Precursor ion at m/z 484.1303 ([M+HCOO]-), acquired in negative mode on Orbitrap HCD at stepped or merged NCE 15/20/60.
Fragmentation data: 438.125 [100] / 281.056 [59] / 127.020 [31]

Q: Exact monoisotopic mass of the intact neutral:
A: 439.1314
Q: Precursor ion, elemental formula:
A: C22H22N5O6S-
Q: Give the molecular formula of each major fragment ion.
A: 438.125 C21H20N5O4S-
Q: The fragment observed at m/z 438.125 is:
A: C21H20N5O4S-
Q: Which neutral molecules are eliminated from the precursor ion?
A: CH2O2 (formic acid from the adduct) to 438.125
Q: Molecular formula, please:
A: C21H21N5O4S
Q: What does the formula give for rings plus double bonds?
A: 14
Q: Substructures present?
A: amide, methoxy, benzene ring
Q: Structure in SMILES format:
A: CCc1nnc2sc(-c3ccc(NC(=O)c4cc(OC)c(OC)c(OC)c4)cc3)nn12
